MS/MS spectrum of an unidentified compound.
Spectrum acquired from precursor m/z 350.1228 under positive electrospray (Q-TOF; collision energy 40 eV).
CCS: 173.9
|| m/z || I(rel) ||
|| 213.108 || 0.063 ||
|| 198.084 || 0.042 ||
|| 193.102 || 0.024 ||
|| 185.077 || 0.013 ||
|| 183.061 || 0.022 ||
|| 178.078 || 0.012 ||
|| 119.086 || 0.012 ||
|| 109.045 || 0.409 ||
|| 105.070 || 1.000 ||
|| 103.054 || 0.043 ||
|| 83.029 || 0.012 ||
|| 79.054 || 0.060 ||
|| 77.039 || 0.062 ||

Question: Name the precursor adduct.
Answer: [M+H]+
Question: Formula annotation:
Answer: C18H20FNO3S
Question: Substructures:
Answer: amide; sulfone; benzene ring; aryl fluoride
Question: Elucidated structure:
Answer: Cc1cccc(CS(=O)(=O)CC(=O)N(C)Cc2ccccc2F)c1
